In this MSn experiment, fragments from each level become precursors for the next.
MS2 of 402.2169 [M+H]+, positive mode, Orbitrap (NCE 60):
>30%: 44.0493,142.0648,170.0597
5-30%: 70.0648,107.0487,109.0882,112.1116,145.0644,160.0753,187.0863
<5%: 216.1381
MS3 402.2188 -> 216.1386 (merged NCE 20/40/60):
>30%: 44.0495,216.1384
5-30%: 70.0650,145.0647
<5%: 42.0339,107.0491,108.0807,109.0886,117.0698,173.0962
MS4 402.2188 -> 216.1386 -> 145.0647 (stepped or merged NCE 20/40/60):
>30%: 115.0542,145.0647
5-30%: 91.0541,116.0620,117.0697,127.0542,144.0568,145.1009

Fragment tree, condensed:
C25H28N3O2+ -(C11H10N2O)-> C14H18NO+ -(C4H9N)-> C10H9O+
formula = C25H27N3O2
smiles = Cc1nc2ccccc2cc1C(=O)NC1CC2(CCN(C)CC2)Oc2ccccc21
